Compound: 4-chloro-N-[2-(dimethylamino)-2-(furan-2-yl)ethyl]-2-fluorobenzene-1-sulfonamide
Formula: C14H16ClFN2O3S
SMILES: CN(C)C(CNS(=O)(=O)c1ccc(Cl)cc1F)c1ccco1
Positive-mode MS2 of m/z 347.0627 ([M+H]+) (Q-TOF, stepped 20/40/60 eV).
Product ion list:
(80.0497,643)|(81.0336,480)|(108.0448,356)|(108.9845,78)|(109.0525,999)|(116.9907,98)|(128.9909,328)|(144.9857,234)|(156.9969,68)|(192.9529,176)|(302.0054,796)|(347.0631,81)
Collision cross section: 172.9
